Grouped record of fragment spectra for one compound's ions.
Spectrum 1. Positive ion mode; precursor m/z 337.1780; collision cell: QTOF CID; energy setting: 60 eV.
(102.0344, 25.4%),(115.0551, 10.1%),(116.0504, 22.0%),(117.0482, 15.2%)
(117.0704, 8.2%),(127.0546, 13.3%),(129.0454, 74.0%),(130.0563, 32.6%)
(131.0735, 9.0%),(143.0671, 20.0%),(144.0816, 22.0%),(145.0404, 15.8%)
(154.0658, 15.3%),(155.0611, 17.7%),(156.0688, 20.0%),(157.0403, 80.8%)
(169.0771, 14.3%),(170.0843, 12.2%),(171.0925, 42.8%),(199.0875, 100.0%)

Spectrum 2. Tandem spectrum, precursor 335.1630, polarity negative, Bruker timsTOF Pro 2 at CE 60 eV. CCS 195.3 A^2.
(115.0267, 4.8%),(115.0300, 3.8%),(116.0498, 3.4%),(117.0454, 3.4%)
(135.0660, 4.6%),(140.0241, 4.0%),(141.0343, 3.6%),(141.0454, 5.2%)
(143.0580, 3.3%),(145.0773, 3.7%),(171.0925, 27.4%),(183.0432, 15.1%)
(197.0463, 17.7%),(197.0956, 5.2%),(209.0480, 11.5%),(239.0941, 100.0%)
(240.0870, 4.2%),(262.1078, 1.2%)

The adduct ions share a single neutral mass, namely 336.1707 from 337.1780 as [M+H]+; 336.1703 from 335.1630 as [M-H]-.
1. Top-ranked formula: C18H20N6O
2. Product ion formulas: from the [M-H]- precursor, 239.0941 C13H11N4O-; 209.0480 C11H5N4O-; 171.0925 C11H11N2-; 141.0454 C9H5N2-; 135.0660 C6H7N4-
3. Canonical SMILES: Cn1c(NC(=O)c2ccc(N3CCCC3)c(C#N)c2)nnc1C1CC1
